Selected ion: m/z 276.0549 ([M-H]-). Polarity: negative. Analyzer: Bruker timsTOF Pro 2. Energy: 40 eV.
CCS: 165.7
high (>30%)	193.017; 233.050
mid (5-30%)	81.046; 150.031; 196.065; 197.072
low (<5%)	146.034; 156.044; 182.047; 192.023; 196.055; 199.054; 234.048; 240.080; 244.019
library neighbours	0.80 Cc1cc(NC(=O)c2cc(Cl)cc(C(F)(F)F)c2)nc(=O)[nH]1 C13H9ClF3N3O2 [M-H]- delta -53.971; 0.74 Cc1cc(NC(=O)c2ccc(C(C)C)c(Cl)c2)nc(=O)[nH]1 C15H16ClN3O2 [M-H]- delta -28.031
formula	C13H12ClN3O2
fragments	240.080 C13H10N3O2-, 150.031 C6H4N3O2-, 81.046 C4H5N2-
groups	amide, benzene ring, pyrimidine, aryl chloride
smiles	Cc1cc(NC(=O)c2cccc(C)c2Cl)nc(=O)[nH]1
name	2-chloro-3-methyl-N-(6-methyl-2-oxo-1,2-dihydropyrimidin-4-yl)benzamide
